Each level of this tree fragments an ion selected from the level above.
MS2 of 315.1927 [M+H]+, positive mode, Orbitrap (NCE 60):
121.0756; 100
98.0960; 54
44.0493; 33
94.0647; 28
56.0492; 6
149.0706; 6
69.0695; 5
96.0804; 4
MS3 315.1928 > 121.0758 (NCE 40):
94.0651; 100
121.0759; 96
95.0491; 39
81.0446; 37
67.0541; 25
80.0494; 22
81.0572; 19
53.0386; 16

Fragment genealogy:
C16H23N6O+ -(C9H14N4O)-> C7H9N2+
1. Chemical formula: C16H22N6O
2. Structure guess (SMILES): O=C(C1CCc2cn[nH]c2C1)N1CCCC(Cn2ccnn2)C1
